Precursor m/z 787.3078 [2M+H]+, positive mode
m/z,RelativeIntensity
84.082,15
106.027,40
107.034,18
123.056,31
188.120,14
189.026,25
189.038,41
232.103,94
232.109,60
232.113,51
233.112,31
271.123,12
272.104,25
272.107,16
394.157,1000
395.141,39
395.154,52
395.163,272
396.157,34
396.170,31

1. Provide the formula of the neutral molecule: C22H20FN3O3
2. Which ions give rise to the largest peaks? 232.113 C14H15FNO+, 123.056 C6H7N2O+
3. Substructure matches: amide; benzene ring; pyridine; piperidine; furan; aryl fluoride
4. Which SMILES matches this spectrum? O=C(NC1CCN(C(=O)c2ccc(-c3ccc(F)cc3)o2)CC1)c1cccnc1
5. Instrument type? Bruker timsTOF Pro 2
6. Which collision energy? 40 eV
7. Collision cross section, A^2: 265.1
